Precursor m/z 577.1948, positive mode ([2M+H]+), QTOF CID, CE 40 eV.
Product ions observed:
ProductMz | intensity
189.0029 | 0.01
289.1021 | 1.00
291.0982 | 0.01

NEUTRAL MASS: 288.0944
FORMULA: C12H17FN2O3S
